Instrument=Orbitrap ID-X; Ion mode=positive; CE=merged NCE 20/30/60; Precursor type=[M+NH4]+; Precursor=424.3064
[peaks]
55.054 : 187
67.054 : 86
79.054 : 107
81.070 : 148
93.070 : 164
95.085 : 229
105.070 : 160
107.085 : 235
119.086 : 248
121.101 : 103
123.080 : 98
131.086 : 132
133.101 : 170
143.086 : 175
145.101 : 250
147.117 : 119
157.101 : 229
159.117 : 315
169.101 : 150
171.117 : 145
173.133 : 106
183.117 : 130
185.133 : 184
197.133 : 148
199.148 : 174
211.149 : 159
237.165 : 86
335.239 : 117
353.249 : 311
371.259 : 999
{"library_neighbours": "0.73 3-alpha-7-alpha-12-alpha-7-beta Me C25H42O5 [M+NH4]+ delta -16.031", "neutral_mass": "406.2719", "candidate_formulas": "C21H39FO6 (-1.2 ppm), C20H34F4N4 (+1.5 ppm), C24H38O5 (+1.6 ppm), C18H31FN10 (+2.1 ppm), C17H36ClFN8 (-2.4 ppm); 17 CHNOPSFCl formulas within 5 ppm", "formula": "C24H38O5", "precursor_ion": "C24H42NO5+", "fragments": "371.259 C24H35O3+, 353.249 C24H33O2+, 159.117 C12H15+, 157.101 C12H13+, 145.101 C11H13+, 119.086 C9H11+, 107.085 C8H11+, 95.085 C7H11+", "class": "Bile acids, alcohols and derivatives", "np_class": "Terpenoids > Steroids > Cholane steroids", "groups": "carboxylic acid, ketone, alcohol, steroid-type tetracycle", "name": "7 alpha,12alpha-Dihydroxy-3-ketocholanic acid", "smiles": "CC(CCC(=O)O)C1CCC2C3C(O)CC4CC(=O)CCC4(C)C3CC(O)C12C", "reported_from": "Pimelobacter simplex"}
